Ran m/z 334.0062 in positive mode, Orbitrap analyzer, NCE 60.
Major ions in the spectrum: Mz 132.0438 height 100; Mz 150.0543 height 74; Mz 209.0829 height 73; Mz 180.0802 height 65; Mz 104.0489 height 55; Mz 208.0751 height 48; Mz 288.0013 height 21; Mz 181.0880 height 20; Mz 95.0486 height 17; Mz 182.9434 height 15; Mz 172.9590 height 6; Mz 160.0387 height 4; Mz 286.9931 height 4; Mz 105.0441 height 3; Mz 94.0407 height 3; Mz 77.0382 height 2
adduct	[M+H]+
formula	C15H12BrNO3
smiles	Nc1c(CC(=O)O)cccc1C(=O)c1ccc(Br)cc1
name	Bromfenac
